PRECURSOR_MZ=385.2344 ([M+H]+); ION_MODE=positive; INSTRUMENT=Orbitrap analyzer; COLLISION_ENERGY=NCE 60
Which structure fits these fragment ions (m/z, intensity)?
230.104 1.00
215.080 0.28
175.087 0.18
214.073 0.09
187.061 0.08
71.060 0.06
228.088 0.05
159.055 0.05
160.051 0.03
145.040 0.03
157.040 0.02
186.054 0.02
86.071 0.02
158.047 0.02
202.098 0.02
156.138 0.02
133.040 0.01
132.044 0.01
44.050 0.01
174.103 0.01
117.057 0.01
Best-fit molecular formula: C20H28N6O2
2D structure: CN(C)c1ncn(-c2cccc(NC(=O)N3CCC(C4CCOCC4)C3)c2)n1
